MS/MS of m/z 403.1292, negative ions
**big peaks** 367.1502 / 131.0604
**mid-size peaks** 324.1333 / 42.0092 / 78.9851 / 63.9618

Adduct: [M+Cl]-
Candidate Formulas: C18H20N6O3 (+0.3 ppm), C14H24F3N4O2P (+2.4 ppm), C17H24F4O4 (-3.5 ppm); 39 CHNOPSFCl formulas within 5 ppm
Formula: C18H20N6O3
Smiles: C(COc1cc(C(=O)NCc2nnnn2-c2ccc(C)cc2)ccn1)OC
Instrument: Orbitrap ID-X
Collision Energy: merged NCE 15/20/60
